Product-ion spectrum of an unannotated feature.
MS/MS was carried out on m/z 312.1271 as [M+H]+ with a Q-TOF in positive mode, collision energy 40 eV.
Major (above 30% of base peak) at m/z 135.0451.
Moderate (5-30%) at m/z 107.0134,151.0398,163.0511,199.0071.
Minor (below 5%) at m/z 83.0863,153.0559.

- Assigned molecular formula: C15H21NO4S
- Connectivity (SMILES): CN(C1CC(C)(C)C1)S(=O)(=O)c1ccc2c(c1)OCCO2
- Compound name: N-(3,3-dimethylcyclobutyl)-N-methyl-2,3-dihydro-1,4-benzodioxine-6-sulfonamide
